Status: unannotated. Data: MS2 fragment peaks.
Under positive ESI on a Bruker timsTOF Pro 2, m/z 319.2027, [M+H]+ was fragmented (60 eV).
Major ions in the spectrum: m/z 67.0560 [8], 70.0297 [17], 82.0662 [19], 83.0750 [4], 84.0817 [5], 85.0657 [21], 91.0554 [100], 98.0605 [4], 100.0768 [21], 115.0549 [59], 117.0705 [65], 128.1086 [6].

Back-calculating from [M+H]+, 319.2027 - 1.0073 yields a neutral mass of 318.1954 Da.
The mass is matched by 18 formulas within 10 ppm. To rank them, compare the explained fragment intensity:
C18H26N2O3 +3.4 ppm, 100%
C16H23FN6 -4.4 ppm, 95%
C23H26O -9.2 ppm, 77%
m/z 70.0297 is explained by C18H26N2O3 as C3H4NO+; no subformula of C16H23FN6 matches it.
Fragment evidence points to C18H26N2O3; deviation +3.4 ppm, 7 rings plus double bonds.
Peak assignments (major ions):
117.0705 C9H9+, loss of C9H18N2O3
115.0549 C9H7+, loss of C9H20N2O3
100.0768 C5H10NO+, loss of C13H17NO2; methylene-morpholinium
91.0554 C7H7+, loss of C11H20N2O3; benzyl/tropylium
85.0657 C5H9O+, loss of C13H18N2O2
82.0662 C5H8N+, loss of C13H19NO3
70.0297 C3H4NO+, loss of C15H23NO2
Rough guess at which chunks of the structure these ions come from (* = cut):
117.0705 *CC(*)Cc1ccccc1
115.0549 *CC(*)Cc1ccccc1
91.0554 *Cc1ccccc1
Confirmed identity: N-(1-methoxy-3-phenylpropan-2-yl)-5-oxa-8-azaspiro[3.5]nonane-8-carboxamide, C18H26N2O3, COCC(Cc1ccccc1)NC(=O)N1CCOC2(CCC2)C1
